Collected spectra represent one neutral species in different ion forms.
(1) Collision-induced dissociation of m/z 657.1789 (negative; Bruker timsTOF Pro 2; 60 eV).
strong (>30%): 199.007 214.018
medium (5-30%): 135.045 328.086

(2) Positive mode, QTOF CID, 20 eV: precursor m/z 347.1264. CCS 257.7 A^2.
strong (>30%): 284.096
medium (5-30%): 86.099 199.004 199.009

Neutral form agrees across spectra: 329.0931 from 657.1789 as [2M-H]-, 329.0926 from 347.1264 as [M+NH4]+.
Formula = C14H19NO6S
Fragments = from the [M+NH4]+ precursor, 284.096 C13H18NO4S+, 199.004 C8H7O4S+
Smiles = CCC(C)C(NS(=O)(=O)c1cc2c(cc1C)OCO2)C(=O)O
Name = 3-methyl-2-(6-methyl-1,3-dioxaindane-5-sulfonamido)pentanoic acid
